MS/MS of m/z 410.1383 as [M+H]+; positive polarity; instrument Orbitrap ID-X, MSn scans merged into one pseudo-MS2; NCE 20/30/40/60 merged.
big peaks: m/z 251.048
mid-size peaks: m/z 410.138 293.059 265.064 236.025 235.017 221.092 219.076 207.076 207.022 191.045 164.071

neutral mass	409.1308
formula	C18H23N3O6S
rdbe	9
groups	carboxylic acid, amide, methoxy, thioether, benzene ring, pyrimidine
smiles	COc1cc2[nH]c(CSCC(=O)NC(C(=O)O)C(C)C)nc(=O)c2cc1OC
